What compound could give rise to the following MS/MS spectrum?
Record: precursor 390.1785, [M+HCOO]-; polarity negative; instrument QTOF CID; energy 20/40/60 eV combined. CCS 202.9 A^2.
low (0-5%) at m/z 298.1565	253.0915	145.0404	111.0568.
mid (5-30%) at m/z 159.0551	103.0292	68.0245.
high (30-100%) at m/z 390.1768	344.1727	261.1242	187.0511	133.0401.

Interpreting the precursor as [M+HCOO]- gives M = 390.1785 - 44.9982, i.e. 345.1803 Da.
Formula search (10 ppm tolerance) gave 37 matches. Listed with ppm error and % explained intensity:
C17H23N5O3 +0.6 ppm, 100%
C15H25F2N5S +1.2 ppm, 79%
C11H24N9O2P +3.6 ppm, 79%
C15H20FN9 -6.6 ppm, 100%
C12H21F2N9O -9.9 ppm, 100%
Fragment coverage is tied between C17H23N5O3 and C15H20FN9; the assignment is C17H23N5O3 (+0.6 ppm, RDBE 9).
Main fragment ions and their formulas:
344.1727 C17H22N5O3-, loss of formic acid from the adduct (CH2O2)
261.1242 C14H17N2O3-, loss of C4H7N3O2
187.0511 C10H7N2O2-, loss of C8H17N3O3
159.0551 C9H7N2O-, loss of C9H17N3O4
145.0404 C8H5N2O-, loss of C10H19N3O4
133.0401 C7H5N2O-, loss of C11H19N3O4
111.0568 C5H7N2O-, loss of C13H17N3O4
103.0292 C6H3N2-, loss of C12H21N3O5
68.0245 C2H2N3-, loss of C16H22N2O5
Match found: C17H23N5O3 / CC(C)COc1ncccc1C(=O)N1CCC(O)(Cn2ccnn2)C1
